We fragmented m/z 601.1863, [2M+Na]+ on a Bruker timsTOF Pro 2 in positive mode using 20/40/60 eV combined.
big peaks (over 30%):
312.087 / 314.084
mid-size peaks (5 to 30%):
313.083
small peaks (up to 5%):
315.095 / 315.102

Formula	C15H16ClN3O
Fragments	312.087 C15H16ClN3NaO+
